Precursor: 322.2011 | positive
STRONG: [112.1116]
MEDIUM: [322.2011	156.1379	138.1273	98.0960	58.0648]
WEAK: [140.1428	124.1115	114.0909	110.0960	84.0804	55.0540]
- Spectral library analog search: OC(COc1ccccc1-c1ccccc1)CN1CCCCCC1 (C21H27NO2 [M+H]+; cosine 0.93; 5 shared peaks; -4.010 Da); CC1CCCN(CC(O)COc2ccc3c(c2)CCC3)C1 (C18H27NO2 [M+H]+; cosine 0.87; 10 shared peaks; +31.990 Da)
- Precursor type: [M+H]+
- So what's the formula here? C18H27NO4
- Identify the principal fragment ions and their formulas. 156.1379 C9H18NO+; 138.1273 C9H16N+; 112.1116 C7H14N+
- What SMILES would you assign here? COc1cc(C(C)=O)ccc1OCC(O)CN1CCCCCC1
- MS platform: Orbitrap ID-X
- CE: NCE 45
